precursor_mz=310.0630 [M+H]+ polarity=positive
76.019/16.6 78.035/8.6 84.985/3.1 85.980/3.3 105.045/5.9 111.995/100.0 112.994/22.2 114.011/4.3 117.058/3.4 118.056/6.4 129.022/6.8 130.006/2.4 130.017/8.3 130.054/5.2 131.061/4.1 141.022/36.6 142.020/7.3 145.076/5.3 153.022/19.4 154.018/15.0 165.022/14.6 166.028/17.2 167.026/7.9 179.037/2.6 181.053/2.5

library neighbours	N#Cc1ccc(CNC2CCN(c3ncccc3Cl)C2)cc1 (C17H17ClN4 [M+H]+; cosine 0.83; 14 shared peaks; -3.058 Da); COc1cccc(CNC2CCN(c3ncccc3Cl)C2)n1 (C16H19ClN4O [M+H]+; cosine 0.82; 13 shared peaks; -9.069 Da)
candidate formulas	C13H13Cl2N5 (+3.0 ppm), C6H15ClF2N5O3P (-3.8 ppm), C12H12F4NO2P (+5.0 ppm); 65 CHNOPSFCl formulas within 10 ppm
formula	C13H13Cl2N5
fragments	165.022 C8H6ClN2+; 153.022 C7H6ClN2+; 141.022 C6H6ClN2+; 111.995 C5H3ClN+; 76.019 C5H2N+
groups	pyridine, pyrrolidine, pyrimidine, aryl chloride
smiles	C1CN(c2ncccc2Cl)CC1Nc1ncc(Cl)cn1
instrument	Bruker timsTOF Pro 2
collision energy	60 eV
ccs	164.0
